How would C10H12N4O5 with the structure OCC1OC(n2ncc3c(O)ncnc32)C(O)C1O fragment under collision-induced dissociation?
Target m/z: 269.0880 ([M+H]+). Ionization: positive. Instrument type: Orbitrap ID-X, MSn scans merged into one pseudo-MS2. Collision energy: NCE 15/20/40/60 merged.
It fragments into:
strong (>30%): 54.034 110.035 137.046
medium (5-30%): 94.040
weak (<5%): 64.018 81.045 120.019
